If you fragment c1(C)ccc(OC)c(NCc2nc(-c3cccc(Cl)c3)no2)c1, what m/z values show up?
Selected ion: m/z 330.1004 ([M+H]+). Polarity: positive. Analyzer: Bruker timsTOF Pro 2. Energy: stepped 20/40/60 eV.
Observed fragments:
minor [below 5%]: 91.0548; 94.0662; 106.0663; 138.0114; 148.0767
moderate [5-30%]: 107.0737; 122.0614; 137.0844; 155.0378
major [above 30% of base peak]: 134.0610; 135.0686; 150.0924
